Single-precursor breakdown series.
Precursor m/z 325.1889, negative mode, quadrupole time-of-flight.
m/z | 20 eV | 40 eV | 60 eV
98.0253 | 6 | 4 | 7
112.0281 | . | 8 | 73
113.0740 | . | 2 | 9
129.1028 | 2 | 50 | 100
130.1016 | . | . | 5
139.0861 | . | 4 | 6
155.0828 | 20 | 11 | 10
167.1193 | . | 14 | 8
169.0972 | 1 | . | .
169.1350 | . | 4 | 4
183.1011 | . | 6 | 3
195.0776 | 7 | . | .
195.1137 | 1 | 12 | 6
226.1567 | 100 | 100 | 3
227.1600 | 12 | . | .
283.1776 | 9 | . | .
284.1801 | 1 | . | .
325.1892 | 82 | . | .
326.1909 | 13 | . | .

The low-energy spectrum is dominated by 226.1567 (C11H20N3O2-), the high-energy spectrum by 129.1028 (C6H13N2O-).
1. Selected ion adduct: [M-H]-
2. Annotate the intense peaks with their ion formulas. 226.1567 C11H20N3O2-; 195.1137 C10H15N2O2-; 167.1193 C9H15N2O-; 155.0828 C7H11N2O2-; 129.1028 C6H13N2O-; 112.0281 C4H4N2O2-
3. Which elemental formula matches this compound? C15H26N4O4
4. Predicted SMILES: CNC(=O)C(NC(=O)C1CCCN1C(=O)CNC(C)=O)C(C)C
